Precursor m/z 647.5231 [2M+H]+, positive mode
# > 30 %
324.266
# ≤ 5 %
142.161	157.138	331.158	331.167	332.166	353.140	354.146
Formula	C18H33N3O2
Name	4-({[(2-ethylcyclohexyl)methyl]carbamoyl}amino)-N-methylcyclohexane-1-carboxamide
Smiles	CCC1CCCCC1CNC(=O)NC1CCC(C(=O)NC)CC1
Instrument	Bruker timsTOF Pro 2
Collision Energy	20 eV
Ccs	272.0
